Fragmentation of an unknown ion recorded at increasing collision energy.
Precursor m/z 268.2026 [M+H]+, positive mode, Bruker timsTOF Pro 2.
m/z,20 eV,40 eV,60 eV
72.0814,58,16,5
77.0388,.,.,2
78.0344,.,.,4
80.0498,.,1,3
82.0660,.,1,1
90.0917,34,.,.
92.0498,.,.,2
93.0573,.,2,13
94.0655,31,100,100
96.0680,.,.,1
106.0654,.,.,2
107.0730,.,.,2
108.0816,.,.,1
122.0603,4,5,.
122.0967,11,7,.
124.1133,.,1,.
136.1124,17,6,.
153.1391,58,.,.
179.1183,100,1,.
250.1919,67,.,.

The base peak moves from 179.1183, C10H15N2O+, at the lowest energy to 94.0655, C6H8N+, at the highest.
Fragments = 250.1919 C14H24N3O+; 179.1183 C10H15N2O+; 153.1391 C9H17N2+; 136.1124 C9H14N+; 122.0967 C8H12N+; 94.0655 C6H8N+; 93.0573 C6H7N+; 90.0917 C4H12NO+
Formula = C14H25N3O2
Smiles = CC(CCc1cccn1C)NC(=O)NCC(C)(C)O
Name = 3-(2-hydroxy-2-methylpropyl)-1-[4-(1-methyl-1H-pyrrol-2-yl)butan-2-yl]urea
